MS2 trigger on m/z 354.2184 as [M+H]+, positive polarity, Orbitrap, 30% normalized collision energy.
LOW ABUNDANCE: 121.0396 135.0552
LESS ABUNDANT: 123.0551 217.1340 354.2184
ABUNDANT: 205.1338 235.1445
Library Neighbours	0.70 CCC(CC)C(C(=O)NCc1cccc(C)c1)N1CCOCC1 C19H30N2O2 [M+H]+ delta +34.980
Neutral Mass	353.2103
Candidate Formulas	C16H30F3N3S (-0.4 ppm), C15H33Cl2N5 (-0.5 ppm), C21H27N3O2 (+2.3 ppm), C20H32ClNO2 (-2.9 ppm); 16 CHNOPSFCl formulas within 5 ppm
Formula	C21H27N3O2
Precursor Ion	C21H28N3O2+
Fragments	235.1445 C13H19N2O2+; 217.1340 C13H17N2O+; 205.1338 C12H17N2O+; 135.0552 C7H7N2O+; 123.0551 C6H7N2O+
Smiles	CCC(CC)(CO)CNc1ncccc1C(=O)N1CCc2ccccc21
